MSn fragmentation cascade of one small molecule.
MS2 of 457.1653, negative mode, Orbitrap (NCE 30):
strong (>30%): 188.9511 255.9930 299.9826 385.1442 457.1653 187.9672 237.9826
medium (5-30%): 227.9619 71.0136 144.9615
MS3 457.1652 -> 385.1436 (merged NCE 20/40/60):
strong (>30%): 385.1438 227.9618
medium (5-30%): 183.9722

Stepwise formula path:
C22H31Cl2N2O4- -(C3H4O2)-> C19H27Cl2N2O2-
Give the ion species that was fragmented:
[M-H]-
Molecular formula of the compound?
C22H32Cl2N2O4
Identify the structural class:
Carboxylic acids and derivatives / Amino acids, peptides, and analogues
Resolved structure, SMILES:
c1cc(Cl)c(Cl)cc1C(=O)NC(CCC(=O)O)C(=O)N(CCCCC)CCCCC
Compound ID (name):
Lorglumide
